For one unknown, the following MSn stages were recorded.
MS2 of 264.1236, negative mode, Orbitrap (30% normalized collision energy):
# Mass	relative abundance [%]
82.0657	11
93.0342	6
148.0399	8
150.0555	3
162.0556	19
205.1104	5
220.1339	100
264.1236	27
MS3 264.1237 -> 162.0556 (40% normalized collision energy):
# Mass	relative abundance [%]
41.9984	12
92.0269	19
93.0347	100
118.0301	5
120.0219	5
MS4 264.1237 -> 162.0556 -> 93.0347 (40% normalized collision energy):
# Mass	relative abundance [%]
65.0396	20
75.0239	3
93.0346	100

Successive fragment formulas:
C14H18NO4- -(C5H10O2)-> C9H8NO2- -(C3H3NO)-> C6H5O-
1. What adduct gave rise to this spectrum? [M-H]-
2. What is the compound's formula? C14H19NO4
3. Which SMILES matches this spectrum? c1(OC)ccc(C(=O)NC(CC(C)C)C(=O)O)cc1
